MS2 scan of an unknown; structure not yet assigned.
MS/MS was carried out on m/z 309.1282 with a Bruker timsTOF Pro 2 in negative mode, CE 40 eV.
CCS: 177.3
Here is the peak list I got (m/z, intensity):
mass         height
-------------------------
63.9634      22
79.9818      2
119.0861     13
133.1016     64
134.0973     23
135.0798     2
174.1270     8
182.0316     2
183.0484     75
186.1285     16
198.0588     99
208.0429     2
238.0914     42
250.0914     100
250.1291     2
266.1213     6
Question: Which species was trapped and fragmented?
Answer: [M-H]-
Question: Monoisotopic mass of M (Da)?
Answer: 310.1351
Question: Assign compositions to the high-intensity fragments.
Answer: 250.0914 C13H16NO2S-, 198.0588 C9H12NO2S-, 183.0484 C9H11O2S-
Question: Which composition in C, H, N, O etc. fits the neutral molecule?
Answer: C15H22N2O3S
Question: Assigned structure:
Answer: C(C)(C)c1ccc(S(=O)(=O)NC2(CC(N)=O)CCC2)cc1
